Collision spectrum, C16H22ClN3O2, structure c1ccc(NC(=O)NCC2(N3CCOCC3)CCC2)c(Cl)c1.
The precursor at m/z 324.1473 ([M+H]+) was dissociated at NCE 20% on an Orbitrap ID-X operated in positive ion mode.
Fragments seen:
{"x": [324.1470,237.0788,197.1283,171.1491,154.1224,88.0755,84.0806], "RelativeIntensity": [100,13,4,34,11,3,10], "ann": ["C16H23ClN3O2+","C12H14ClN2O+","C10H17N2O2+","C9H19N2O+","C9H16NO+","C4H10NO+","C5H10N+"]}
